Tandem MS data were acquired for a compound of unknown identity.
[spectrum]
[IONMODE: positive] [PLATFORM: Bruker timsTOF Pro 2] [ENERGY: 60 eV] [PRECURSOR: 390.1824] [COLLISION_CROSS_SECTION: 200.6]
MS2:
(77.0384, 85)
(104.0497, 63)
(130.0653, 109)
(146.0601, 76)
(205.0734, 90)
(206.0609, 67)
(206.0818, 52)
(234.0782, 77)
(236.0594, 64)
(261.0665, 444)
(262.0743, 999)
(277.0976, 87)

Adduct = [M+H]+
Formula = C23H23N3O3
Smiles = COc1ccccc1-c1nn(-c2ccccc2)cc1C(=O)N1CC(O)(C2CC2)C1
Name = 3-cyclopropyl-1-[3-(2-methoxyphenyl)-1-phenyl-1H-pyrazole-4-carbonyl]azetidin-3-ol
